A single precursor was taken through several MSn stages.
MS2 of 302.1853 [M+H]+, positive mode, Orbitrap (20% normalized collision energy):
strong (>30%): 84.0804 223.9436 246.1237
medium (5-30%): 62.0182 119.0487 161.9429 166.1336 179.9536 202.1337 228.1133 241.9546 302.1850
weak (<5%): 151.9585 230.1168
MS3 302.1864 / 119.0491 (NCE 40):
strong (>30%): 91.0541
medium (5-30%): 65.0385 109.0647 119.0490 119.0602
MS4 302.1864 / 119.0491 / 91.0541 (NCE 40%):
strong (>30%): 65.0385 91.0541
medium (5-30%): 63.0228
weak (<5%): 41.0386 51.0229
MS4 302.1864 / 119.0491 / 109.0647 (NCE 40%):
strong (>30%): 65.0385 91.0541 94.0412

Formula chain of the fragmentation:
C17H24N3O2+, minus C9H17N3O gives C8H7O+, minus CO gives C7H7+
{"formula": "C17H23N3O2", "smiles": "c1(C(=O)N2CCN(C(=O)CN3CCCC3)C2)ccc(C)cc1"}
